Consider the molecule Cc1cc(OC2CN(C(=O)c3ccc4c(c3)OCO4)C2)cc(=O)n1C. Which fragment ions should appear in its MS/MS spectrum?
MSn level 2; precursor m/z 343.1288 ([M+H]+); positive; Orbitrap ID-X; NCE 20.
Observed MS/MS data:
STRONG: m/z 149.023 [C8H5O3+] 343.128 [C18H19N2O5+]
MEDIUM: m/z 152.070 [C8H10NO2+] 178.086 [C10H12NO2+] 204.065 [C11H10NO3+] 288.087
WEAK: m/z 140.071 [C7H10NO2+] 174.091
